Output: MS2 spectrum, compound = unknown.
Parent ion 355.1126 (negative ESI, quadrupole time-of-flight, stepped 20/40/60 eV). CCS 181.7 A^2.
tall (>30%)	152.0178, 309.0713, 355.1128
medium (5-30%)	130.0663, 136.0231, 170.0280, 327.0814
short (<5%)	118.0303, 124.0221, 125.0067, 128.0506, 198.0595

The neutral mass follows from [M-H]- as 355.1126 + 1.0073 = 356.1199 Da.
We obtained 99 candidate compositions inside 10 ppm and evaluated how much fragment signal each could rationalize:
C19H20N2O3S +1.2 ppm, 97%
C16H21FN2O4S -2.0 ppm, 97%
C9H18F2N8O3S +2.3 ppm, 97%
C14H21ClN6OS +3.6 ppm, 97%
Candidate C19H20N2O3S preferred (+1.2 ppm, RDBE 11); candidates such as C16H21FN2O4S achieve the same coverage only with more heteroatom kinds.
Annotated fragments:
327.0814 C17H15N2O3S-, loss of ethylene (C2H4)
309.0713 C17H13N2O2S-, loss of ethanol (C2H6O)
198.0595 C9H12NO2S-, loss of C10H7NO
170.0280 C7H8NO2S-, loss of C12H11NO
152.0178 C7H6NOS-, loss of C12H13NO2
136.0231 C7H6NS-, loss of C12H13NO3
130.0663 C9H8N-, loss of C10H11NO3S
128.0506 C9H6N-, loss of C10H13NO3S
124.0221 C6H6NS-, loss of C13H13NO3
Conclusion: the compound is CCOC(=O)c1c(NC(=O)Cc2c[nH]c3ccccc23)sc(C)c1C, formula C19H20N2O3S.
